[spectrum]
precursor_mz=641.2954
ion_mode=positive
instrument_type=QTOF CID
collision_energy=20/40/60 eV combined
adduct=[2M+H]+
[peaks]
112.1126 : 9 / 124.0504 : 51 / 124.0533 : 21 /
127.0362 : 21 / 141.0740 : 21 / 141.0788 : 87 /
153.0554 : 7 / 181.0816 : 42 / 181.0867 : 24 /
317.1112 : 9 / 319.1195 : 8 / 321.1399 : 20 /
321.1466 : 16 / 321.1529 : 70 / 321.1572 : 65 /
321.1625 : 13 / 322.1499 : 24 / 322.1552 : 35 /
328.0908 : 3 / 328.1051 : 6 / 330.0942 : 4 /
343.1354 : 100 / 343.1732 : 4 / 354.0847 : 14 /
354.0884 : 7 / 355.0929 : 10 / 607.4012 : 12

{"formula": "C16H18F2N4O", "fragments": "181.0816 C11H11F2+, 124.0504 C5H6N3O+, 112.1126 C7H14N+", "smiles": "O=C(CCc1nnc[nH]1)NC1(c2ccc(F)cc2F)CCCC1"}
